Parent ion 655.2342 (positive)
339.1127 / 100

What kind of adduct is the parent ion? [2M+Na]+. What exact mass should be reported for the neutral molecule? 316.1223. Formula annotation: C17H17FN2O3. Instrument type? Bruker timsTOF Pro 2. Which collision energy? 20/40/60 eV combined. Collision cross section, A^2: 247.3.
